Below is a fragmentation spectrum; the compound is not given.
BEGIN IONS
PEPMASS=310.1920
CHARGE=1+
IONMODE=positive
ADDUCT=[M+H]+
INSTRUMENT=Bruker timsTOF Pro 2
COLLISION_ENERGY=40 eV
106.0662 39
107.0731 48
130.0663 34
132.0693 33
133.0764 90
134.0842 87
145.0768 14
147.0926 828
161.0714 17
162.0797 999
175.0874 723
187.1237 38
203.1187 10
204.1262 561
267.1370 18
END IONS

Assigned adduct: [M+H]+. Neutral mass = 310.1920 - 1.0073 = 309.1847 Da.
Of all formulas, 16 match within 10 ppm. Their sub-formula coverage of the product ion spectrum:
C11H25ClFN7 +1.0 ppm, 72%
C16H24FN3O2 -1.7 ppm, 99%
C19H23N3O +2.0 ppm, 100%
C12H20FN9 +7.0 ppm, 72%
C16H27N3OS -8.9 ppm, 99%
Fragment-based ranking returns C19H23N3O; error = +2.0 ppm, RDBE = 10.
The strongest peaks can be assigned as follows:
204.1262 C12H16N2O+, loss of C7H8N
187.1237 C12H15N2+, loss of C7H9NO
175.0874 C10H11N2O+, loss of C9H13N
162.0797 C9H10N2O+, loss of C10H14N
147.0926 C9H11N2+, loss of C10H13NO
134.0842 C8H10N2+, loss of C11H14NO
133.0764 C8H9N2+, loss of C11H15NO
107.0731 C7H9N+, loss of C12H15N2O
106.0662 C7H8N+, loss of C12H16N2O
Candidate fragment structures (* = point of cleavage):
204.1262 *Nc1ccc2c(c1)CCC(=O)N2CCC
162.0797 *Nc1ccc2c(c1)CCC(=O)N2*
107.0731 *Cc1ccc(C)cn1
106.0662 *Cc1ccc(C)cn1
The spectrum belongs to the C19H23N3O compound CCCN1C(=O)CCc2cc(NCc3ccc(C)cn3)ccc21.
